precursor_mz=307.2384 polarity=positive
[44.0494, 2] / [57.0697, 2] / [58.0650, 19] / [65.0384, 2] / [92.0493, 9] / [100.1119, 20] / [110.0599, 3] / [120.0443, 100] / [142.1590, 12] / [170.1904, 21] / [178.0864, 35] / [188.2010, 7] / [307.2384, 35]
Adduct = [M+H]+
Neutral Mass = 306.2307
Formula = C18H30N2O2
Fragments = 178.0864 C10H12NO2+, 170.1904 C11H24N+, 142.1590 C9H20N+, 120.0443 C7H6NO+, 100.1119 C6H14N+
Class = Benzoic acids and derivatives
Smiles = CCCCN(CCCC)CCCOC(=O)c1ccc(N)cc1
Name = butacaine
Instrument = Orbitrap ID-X
Collision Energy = merged NCE 20/30/60
